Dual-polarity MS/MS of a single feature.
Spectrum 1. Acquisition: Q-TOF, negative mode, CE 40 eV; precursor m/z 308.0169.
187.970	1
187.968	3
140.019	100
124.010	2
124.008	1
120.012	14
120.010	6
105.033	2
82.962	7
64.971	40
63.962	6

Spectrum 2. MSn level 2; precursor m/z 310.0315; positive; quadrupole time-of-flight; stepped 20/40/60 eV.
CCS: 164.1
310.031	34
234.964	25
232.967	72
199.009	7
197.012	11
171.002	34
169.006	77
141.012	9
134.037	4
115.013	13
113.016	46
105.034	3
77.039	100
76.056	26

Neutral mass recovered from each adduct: 309.0242 from 308.0169 as [M-H]-, 309.0242 from 310.0315 as [M+H]+.
Proposed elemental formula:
C11H13ClFNO4S
Can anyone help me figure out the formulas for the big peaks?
from the [M-H]- precursor, 140.019 C3H7FNO2S-, 120.012 C3H6NO2S-, 64.971 HO2S-, 63.962 O2S-
Annotation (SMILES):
S(=O)(=O)(c1cc(Cl)c(C)c(C(=O)O)c1)N(C)CCF
